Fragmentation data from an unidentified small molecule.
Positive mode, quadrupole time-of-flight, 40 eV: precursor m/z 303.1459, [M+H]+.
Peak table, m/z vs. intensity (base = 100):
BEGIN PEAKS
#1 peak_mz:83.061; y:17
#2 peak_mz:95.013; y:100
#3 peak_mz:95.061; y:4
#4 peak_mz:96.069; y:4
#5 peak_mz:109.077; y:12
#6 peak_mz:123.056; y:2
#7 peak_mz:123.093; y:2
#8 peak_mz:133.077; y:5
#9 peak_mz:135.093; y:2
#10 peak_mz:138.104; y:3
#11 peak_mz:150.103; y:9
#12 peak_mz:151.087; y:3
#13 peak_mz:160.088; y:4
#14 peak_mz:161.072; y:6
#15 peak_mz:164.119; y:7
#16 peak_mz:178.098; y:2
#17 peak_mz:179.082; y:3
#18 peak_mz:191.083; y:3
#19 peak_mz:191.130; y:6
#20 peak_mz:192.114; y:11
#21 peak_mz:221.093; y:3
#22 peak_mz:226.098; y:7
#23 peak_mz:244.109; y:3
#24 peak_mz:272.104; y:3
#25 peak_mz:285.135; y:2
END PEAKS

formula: C15H18N4O3
smiles: CN1C(=O)CCC(NC(=O)c2ccoc2)C1c1nccn1C
